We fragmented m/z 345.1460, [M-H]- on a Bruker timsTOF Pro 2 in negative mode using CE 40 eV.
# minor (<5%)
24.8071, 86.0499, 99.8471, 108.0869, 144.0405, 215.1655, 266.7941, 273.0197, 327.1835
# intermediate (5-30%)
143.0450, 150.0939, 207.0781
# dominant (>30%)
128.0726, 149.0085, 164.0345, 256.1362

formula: C18H22N2O5
fragments: 207.0781 C10H11N2O3-; 164.0345 C8H6NO3-
smiles: C(=O)(NC(C)C(=O)Nc1cc(OC)ccc1OC(C)C)c1ccoc1
